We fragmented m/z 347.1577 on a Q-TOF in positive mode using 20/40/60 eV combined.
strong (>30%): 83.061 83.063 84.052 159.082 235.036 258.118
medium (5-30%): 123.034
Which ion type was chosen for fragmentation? [M+H]+. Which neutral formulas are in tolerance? C19H20F2N2O2 (+3.3 ppm), C13H22F4N2O4 (-3.3 ppm), C15H29Cl2FO3 (+7.6 ppm), C10H24ClFN6O4 (-7.9 ppm), C11H28ClN4O4P (-9.4 ppm); 67 CHNOPSFCl formulas within 10 ppm. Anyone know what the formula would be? C19H20F2N2O2.
